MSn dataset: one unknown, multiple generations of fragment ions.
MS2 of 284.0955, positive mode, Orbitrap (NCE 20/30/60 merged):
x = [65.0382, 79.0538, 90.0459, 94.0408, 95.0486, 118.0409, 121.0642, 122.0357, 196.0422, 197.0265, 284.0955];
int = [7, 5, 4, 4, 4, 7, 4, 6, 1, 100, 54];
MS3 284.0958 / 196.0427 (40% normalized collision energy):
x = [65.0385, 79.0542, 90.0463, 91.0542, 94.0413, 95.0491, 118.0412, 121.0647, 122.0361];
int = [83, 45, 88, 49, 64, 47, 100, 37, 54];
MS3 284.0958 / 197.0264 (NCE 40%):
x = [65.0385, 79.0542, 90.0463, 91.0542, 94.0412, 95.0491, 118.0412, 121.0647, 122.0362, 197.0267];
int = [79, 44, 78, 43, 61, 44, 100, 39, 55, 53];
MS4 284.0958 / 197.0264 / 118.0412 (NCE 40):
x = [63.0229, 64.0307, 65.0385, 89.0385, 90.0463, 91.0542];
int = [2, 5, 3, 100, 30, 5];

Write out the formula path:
C13H18NO4S+, minus C4H8O2 gives C9H10NO2S+
C13H18NO4S+, minus C4H9NO gives C9H9O3S+, minus CH3O2S gives C8H6O+
{"adduct": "[M+H]+", "formula": "C13H17NO4S", "smiles": "Cc1ccc(C(=O)NC2CCOC2)cc1S(C)(=O)=O"}
